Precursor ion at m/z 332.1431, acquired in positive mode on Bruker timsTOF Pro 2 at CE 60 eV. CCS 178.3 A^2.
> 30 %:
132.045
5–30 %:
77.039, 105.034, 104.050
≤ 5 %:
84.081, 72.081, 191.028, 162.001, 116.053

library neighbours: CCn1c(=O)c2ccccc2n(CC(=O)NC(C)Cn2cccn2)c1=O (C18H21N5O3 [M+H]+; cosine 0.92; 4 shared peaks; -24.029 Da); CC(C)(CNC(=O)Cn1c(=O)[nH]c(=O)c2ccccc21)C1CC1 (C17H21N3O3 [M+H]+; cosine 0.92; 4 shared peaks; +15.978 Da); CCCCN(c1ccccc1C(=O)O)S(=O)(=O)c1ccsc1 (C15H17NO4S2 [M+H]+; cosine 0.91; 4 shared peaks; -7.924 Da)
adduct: [M+H]+
formula: C17H21N3O2S
fragments: 84.081 C5H10N+, 77.039 C6H5+
groups: amide, thioether, benzene ring, pyrrolidine, pyrimidine
smiles: CC(C)n1c(SCC(=O)N2CCCC2)nc2ccccc2c1=O
